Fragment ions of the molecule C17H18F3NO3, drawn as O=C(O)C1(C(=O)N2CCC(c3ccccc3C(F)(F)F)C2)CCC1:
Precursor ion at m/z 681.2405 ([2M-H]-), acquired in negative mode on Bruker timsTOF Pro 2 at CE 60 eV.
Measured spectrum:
96.047; 6
98.061; 52 "C5H8NO-"
124.077; 69 "C7H10NO-"
145.027; 35 "C7H4F3-"
185.058; 100 "C10H8F3-"
